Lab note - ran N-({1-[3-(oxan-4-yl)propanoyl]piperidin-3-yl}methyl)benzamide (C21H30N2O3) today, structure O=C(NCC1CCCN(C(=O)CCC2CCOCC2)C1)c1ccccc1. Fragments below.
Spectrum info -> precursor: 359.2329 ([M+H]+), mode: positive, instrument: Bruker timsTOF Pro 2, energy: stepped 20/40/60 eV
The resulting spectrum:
(77.039, 28%) <C6H5+>
(79.055, 2%) <C6H7+>
(91.055, 4%) <C7H7+>
(93.071, 3%) <C7H9+>
(95.086, 7%) <C7H11+>
(96.082, 5%) <C6H10N+>
(98.097, 16%) <C6H12N+>
(105.034, 83%) <C7H5O+>
(118.066, 7%) <C8H8N+>
(201.139, 9%) <C13H17N2+>
(219.150, 100%) <C13H19N2O+>
(238.180, 12%) <C14H24NO2+>
(359.234, 92%) <C21H31N2O3+>
CCS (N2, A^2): 195.3
